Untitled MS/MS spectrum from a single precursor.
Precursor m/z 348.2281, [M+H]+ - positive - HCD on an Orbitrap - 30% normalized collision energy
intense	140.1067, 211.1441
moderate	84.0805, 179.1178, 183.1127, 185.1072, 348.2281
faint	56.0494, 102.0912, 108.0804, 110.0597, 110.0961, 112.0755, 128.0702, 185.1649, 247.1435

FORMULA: C19H29N3O3
SMILES: CCOc1ccccc1NC(=O)N1CCC(N2CCC(OC)C2)CC1
